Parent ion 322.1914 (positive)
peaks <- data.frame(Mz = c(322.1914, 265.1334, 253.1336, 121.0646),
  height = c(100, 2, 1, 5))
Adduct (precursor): [M+H]+
Candidate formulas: C20H23N3O (0.0 ppm), C12H25ClFN7 (-0.9 ppm), C10H21F2N9O (+1.3 ppm); 8 CHNOPSFCl formulas within 5 ppm
Formula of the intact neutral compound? C20H23N3O
Do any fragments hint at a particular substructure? 121.0646 = methoxybenzyl
Candidate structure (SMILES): O(C)c1ccc(CN2CCCC(c3nc4ccccc4[nH]3)C2)cc1
Which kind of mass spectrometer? Orbitrap ID-X
Which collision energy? NCE 20
